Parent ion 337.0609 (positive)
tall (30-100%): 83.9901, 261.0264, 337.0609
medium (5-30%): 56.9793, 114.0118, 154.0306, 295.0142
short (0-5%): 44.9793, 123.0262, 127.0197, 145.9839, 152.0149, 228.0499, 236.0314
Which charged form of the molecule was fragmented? [M+H]+. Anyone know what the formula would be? C14H16N4S3. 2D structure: C(SC(C)C)c1nnc2sc(CSc3ccccc3)nn12. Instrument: Orbitrap ID-X, MSn scans merged into one pseudo-MS2. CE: merged NCE 20/30/40/60.
